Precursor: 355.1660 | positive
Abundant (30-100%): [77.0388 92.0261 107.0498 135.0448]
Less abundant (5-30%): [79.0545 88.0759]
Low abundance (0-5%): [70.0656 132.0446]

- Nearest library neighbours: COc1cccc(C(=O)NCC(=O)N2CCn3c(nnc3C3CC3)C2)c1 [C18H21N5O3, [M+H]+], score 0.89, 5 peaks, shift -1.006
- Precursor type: [M+H]+
- Assigned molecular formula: C20H22N2O4
- Give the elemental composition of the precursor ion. C20H23N2O4+
- For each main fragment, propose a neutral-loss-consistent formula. 135.0448 C8H7O2+, 132.0446 C8H6NO+, 107.0498 C7H7O+, 92.0261 C6H4O+, 88.0759 C4H10NO+, 79.0545 C6H7+, 77.0388 C6H5+, 70.0656 C4H8N+
- Informative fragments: 135.0448 = methylenedioxybenzyl or methoxybenzoyl, 77.0388 = phenyl
- Which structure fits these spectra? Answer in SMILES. c1(OC)cccc(C(=O)Nc2ccc(CC(=O)N3CCOCC3)cc2)c1
- Instrument: Bruker timsTOF Pro 2
- Energy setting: 60 eV
- CCS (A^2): 198.3
